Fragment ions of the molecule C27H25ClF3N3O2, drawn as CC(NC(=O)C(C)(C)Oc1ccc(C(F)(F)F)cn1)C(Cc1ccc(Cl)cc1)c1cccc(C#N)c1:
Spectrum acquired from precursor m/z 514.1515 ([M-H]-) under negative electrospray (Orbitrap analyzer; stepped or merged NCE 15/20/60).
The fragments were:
strong (>30%): 162.017
medium (5-30%): 102.035 240.058 428.113 476.069 514.150
weak (<5%): 142.011 351.125
